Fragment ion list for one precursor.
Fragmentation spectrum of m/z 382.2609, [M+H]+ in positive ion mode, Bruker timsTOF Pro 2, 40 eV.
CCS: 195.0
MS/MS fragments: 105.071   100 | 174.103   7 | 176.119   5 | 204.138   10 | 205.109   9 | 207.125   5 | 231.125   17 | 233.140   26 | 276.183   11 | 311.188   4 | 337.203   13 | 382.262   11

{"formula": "C22H31N5O", "smiles": "Cc1cccc(CN(C)C(=O)c2nc(C)c(C)c(N3CCC(N(C)C)C3)n2)c1"}
